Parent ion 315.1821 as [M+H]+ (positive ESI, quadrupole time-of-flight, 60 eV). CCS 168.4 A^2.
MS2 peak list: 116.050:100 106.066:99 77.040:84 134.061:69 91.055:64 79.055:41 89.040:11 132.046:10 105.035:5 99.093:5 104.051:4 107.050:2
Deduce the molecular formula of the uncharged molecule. C17H22N4O2
Proposed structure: CNc1ccccc1C(=O)N1CCN(Cc2cc(C)on2)CC1
Title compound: N-methyl-2-{4-[(5-methyl-1,2-oxazol-3-yl)methyl]piperazine-1-carbonyl}aniline
